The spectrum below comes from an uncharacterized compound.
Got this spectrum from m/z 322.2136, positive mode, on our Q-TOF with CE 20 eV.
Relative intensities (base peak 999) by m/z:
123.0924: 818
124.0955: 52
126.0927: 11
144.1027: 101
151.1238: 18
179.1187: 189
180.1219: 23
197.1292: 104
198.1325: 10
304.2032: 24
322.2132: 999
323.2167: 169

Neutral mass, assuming [M+H]+: 322.2136 - 1.0073 = 321.2063 Da.
15 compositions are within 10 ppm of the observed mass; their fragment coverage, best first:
C17H27N3O3 +3.4 ppm, 83%
C11H28N7O2P +6.6 ppm, 72%
C10H24FN9O2 +8.2 ppm, 72%
C10H27N9OS +1.2 ppm, 63%
Fragment-based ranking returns C17H27N3O3; error = +3.4 ppm, RDBE = 6.
Sub-formulas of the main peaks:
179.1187 C10H15N2O+, loss of C7H13NO2
144.1027 C7H14NO2+, loss of C10H14N2O
123.0924 C7H11N2+, loss of C10H17NO3
Cleavage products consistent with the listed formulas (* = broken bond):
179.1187 *C(=O)C(C)Cc1c(C)nn(C)c1C
144.1027 *N(CC(C)C(=O)O)C1CC1
123.0924 *Cc1c(C)nn(C)c1C
Here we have 3-{N-cyclopropyl-2-[(1,3,5-trimethyl-1H-pyrazol-4-yl)methyl]propanamido}-2-methylpropanoic acid, C17H27N3O3, whose SMILES is Cc1nn(C)c(C)c1CC(C)C(=O)N(CC(C)C(=O)O)C1CC1.
